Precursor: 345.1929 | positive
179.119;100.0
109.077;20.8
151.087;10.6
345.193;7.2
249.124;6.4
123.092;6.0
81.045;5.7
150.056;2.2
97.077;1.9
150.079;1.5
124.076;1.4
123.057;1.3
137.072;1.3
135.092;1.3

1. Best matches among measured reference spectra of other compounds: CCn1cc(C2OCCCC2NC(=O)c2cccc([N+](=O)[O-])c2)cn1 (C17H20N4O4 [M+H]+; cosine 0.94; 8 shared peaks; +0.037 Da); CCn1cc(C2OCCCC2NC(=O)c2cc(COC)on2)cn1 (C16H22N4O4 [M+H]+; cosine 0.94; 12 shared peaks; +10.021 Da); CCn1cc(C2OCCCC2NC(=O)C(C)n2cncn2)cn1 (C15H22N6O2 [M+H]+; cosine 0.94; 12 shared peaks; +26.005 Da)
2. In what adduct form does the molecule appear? [M+H]+
3. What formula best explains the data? C18H24N4O3
4. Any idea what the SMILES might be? CCn1cc(C2OCCCC2NC(=O)c2noc3c2CCCC3)cn1
5. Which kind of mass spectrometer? Bruker timsTOF Pro 2
6. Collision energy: stepped 20/40/60 eV
7. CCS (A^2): 186.1
